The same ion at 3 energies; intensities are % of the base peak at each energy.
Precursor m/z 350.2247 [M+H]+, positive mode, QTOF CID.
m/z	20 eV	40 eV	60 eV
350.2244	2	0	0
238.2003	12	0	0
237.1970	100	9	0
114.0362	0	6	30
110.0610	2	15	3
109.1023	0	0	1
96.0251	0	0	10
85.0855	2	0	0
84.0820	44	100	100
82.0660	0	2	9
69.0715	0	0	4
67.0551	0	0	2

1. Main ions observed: 114.0362 C5H5FNO+, 84.0820 C5H10N+
2. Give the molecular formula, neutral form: C19H28FN3O2
3. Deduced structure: Fc1cccnc1OC1CCN(C(=O)NCC2CCCC(C)C2)CC1
